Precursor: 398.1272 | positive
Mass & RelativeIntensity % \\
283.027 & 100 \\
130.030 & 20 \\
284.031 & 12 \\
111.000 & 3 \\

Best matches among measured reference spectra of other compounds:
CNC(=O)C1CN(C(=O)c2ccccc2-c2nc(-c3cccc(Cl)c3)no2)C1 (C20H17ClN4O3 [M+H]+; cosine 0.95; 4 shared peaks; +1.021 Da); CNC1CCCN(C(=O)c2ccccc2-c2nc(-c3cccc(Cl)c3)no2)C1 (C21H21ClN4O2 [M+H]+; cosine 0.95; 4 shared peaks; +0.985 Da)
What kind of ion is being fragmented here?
[M+H]+
So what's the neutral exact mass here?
397.1193
What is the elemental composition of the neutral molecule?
C21H20ClN3O3
Which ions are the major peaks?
283.027 C15H8ClN2O2+, 130.030 C8H4NO+, 111.000 C6H4Cl+
What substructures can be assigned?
amide; alcohol; benzene ring; piperidine; aryl chloride
Suggested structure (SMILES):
CC1(O)CCCN(C(=O)c2ccccc2-c2nc(-c3cccc(Cl)c3)no2)C1
Instrument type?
Bruker timsTOF Pro 2
Which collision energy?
40 eV
Collision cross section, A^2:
189.7
